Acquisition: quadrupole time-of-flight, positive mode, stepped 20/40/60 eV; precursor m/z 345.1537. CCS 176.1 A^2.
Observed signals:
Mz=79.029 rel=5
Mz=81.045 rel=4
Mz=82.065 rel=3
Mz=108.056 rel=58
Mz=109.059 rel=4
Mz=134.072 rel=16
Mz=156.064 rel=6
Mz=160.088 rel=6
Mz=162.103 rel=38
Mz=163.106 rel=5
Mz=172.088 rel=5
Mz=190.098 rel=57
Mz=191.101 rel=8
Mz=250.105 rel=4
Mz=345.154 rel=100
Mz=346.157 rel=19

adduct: [M+H]+
fragments: 250.105 C11H15F3NO2+, 156.064 C5H9F3NO+, 134.072 C7H8N3+, 108.056 C5H6N3+, 82.065 C5H8N+, 81.045 C4H5N2+, 79.029 C4H3N2+
formula: C15H19F3N4O2
groups: amide, alcohol, piperidine, pyrrolidine, trifluoromethyl
smiles: C1CN(c2cnccn2)CCC1C(=O)N1CCC(O)(C(F)(F)F)C1
name: 1-[1-(pyrazin-2-yl)piperidine-4-carbonyl]-3-(trifluoromethyl)pyrrolidin-3-ol
